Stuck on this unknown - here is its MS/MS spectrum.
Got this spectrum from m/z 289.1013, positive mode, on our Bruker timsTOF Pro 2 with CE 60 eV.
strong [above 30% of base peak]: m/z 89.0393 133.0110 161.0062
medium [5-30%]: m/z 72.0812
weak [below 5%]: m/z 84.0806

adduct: [M+H]+
neutral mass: 288.0932
formula: C15H16N2O2S
rdbe: 9
smiles: O=C(CNC(=O)c1csc2ccccc12)N1CCCC1
